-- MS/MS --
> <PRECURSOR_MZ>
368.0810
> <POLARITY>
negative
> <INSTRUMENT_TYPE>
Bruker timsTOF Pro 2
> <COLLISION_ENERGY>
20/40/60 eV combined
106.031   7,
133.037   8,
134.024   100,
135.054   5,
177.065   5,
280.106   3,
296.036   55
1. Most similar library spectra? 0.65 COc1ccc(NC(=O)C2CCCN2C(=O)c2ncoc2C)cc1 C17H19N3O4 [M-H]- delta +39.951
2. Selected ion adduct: [M-H]-
3. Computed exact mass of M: 369.0880
4. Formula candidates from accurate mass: C19H16ClN3O3 (+0.7 ppm), C9H16F5N5O3S (-3.0 ppm), C14H16ClF4N3O2 (+4.2 ppm), C17H17F2NO4S (+9.9 ppm); 126 CHNOPSFCl formulas within 10 ppm
5. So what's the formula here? C19H16ClN3O3
6. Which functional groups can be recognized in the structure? amide, benzene ring, pyridine, aryl chloride
7. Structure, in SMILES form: NC(=O)CCOc1ccc(NC(=O)c2cc(Cl)cc3cccnc23)cc1
